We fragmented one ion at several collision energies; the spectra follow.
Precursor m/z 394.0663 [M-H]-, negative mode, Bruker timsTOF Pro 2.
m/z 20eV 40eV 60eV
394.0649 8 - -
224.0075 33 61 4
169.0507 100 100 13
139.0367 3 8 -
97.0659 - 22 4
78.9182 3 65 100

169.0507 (C8H9O4-) dominates at low energy and 78.9182 (Br-) at high energy.
Formula: C18H22BrNO4
Smiles: CC1(C)CN(C(=O)C2(CC(=O)O)CCOCC2)c2cc(Br)ccc21
